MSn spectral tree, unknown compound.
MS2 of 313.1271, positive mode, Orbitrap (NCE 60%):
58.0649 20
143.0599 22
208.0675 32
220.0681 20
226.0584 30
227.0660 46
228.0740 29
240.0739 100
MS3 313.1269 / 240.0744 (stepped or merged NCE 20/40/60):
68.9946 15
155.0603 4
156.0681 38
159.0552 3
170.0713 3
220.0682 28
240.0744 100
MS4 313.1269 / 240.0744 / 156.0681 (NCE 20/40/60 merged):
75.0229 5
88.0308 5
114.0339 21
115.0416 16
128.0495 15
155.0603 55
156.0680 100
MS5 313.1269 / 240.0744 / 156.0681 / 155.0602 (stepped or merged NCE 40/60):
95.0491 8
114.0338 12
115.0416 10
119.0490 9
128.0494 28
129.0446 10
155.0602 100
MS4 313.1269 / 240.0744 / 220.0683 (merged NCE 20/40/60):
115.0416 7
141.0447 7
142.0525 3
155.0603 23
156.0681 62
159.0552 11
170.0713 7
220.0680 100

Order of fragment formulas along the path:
C14H16F3N4O+, minus C3H7NO gives C11H9F3N3+, minus CHF3N gives C10H8N2+, minus H gives C10H7N2+
C14H16F3N4O+, minus C3H7NO gives C11H9F3N3+, minus FH gives C11H8F2N3+
Precursor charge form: [M+H]+
Which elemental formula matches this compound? C14H15F3N4O
Which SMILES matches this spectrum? CCNC(=O)CN(C)c1nc(C(F)(F)F)nc2ccccc12
